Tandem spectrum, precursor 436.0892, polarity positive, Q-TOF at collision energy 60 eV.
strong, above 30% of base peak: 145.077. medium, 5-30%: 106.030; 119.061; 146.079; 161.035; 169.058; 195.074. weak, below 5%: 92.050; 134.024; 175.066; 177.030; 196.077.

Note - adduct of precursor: [M+H]+. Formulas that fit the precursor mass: C18H15F2N5O4S (+1.5 ppm), C17H26Cl2F3NS2 (-3.8 ppm), C11H16F3N5O10 (-6.9 ppm); 275 CHNOPSFCl formulas within 10 ppm. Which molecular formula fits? C18H15F2N5O4S. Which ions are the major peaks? 195.074 C10H9F2N2+; 175.066 C10H8FN2+; 169.058 C8H7F2N2+; 161.035 C8H5N2O2+. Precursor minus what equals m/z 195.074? C8H7N3O4S. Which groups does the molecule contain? sulfonamide; benzene ring; imidazole; pyrimidine. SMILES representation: O=c1[nH]c(=O)[nH]c2ccc(S(=O)(=O)NC(C)c3nc4ccccc4n3C(F)F)cc12. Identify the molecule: N-{1-[1-(difluoromethyl)-1H-1,3-benzodiazol-2-yl]ethyl}-2,4-dioxo-1,2,3,4-tetrahydroquinazoline-6-sulfonamide.
